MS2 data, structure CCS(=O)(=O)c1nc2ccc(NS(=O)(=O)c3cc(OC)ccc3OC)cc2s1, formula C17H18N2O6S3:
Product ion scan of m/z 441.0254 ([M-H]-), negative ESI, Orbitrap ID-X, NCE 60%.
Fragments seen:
pic 347.016 intensité 100 | pic 255.023 intensité 65 |
pic 254.015 intensité 89 | pic 253.043 intensité 26 |
pic 253.007 intensité 46 | pic 227.004 intensité 36 |
pic 213.996 intensité 29 | pic 149.017 intensité 27 |
pic 148.009 intensité 32 | pic 147.002 intensité 34 |
pic 121.029 intensité 45 | pic 57.975 intensité 48
